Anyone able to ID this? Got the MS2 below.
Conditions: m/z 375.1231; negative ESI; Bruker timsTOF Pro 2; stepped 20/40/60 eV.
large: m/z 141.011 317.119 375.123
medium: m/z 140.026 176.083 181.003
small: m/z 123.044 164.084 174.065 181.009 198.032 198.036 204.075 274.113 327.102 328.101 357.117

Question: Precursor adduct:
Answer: [M-H]-
Question: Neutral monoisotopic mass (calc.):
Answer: 376.1302
Question: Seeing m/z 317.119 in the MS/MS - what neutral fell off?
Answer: C2H2O2
Question: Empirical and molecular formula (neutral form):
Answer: C18H21ClN4O3
Question: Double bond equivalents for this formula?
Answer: 10
Question: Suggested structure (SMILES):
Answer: c1(C)cc(Cl)ccc1OCC(=O)NCC1CCn2ncc(C(N)=O)c2C1
